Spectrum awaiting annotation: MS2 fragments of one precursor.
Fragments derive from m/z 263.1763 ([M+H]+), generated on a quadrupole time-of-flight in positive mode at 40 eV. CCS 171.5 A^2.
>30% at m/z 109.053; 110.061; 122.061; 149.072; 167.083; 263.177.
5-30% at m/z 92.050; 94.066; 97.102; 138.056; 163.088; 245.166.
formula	C15H22N2O2
groups	amide; pyridine
smiles	Cc1cc(C(=O)N(C)CC2CCCCC2)cc(=O)[nH]1
